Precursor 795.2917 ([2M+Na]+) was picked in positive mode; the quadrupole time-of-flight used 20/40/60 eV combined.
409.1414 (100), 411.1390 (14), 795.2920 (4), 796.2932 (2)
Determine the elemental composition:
C20H23ClN4O2
